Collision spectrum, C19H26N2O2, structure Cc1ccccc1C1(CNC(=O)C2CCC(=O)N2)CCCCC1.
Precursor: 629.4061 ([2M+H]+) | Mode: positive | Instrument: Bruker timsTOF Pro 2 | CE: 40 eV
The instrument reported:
m/z:84.0447 intensity:9
m/z:95.0866 intensity:9
m/z:101.0716 intensity:5
m/z:106.0737 intensity:4
m/z:112.1129 intensity:10
m/z:129.0668 intensity:39
m/z:223.1442 intensity:42
m/z:315.2069 intensity:100
